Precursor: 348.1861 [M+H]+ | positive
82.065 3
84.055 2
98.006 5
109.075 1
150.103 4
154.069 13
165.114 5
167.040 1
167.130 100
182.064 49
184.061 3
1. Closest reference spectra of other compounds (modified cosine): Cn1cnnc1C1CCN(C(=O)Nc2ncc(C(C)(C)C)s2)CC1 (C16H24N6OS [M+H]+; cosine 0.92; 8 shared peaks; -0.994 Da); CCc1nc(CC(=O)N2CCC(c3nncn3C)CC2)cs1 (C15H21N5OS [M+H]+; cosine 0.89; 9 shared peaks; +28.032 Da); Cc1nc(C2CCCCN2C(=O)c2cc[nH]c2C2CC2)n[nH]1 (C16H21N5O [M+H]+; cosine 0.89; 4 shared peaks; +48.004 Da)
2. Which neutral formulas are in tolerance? C17H25N5OS (+2.4 ppm), C12H25F4N5S (+6.2 ppm), C19H26ClN3O (+6.9 ppm), C18H26N3O2P (+7.4 ppm), C21H27ClFN (-8.0 ppm); 34 CHNOPSFCl formulas within 10 ppm
3. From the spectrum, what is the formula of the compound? C17H25N5OS
4. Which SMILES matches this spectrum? Cn1cnnc1C1CCN(C(=O)Cc2csc(C(C)(C)C)n2)CC1
5. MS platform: Bruker timsTOF Pro 2
6. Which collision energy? 40 eV
7. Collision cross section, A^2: 176.1
